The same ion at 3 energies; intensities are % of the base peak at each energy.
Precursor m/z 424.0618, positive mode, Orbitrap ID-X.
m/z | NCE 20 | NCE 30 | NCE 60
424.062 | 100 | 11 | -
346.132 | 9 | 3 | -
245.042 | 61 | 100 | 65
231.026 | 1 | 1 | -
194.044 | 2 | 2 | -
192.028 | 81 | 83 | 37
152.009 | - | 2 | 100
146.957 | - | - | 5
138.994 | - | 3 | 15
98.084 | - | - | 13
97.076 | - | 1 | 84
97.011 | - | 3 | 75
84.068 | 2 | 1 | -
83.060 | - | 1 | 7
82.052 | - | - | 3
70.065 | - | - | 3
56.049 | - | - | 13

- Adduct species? [M+H]+
- Formula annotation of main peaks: 245.042 C9H13N2O2S2+; 192.028 C10H7FNS+; 98.084 C5H10N2+; 97.076 C5H9N2+; 56.049 C3H6N+
- Give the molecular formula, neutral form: C18H18FN3O2S3
- Structure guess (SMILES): O=S(=O)(c1cccs1)N1CCN(Cc2nc(-c3ccc(F)cc3)cs2)CC1
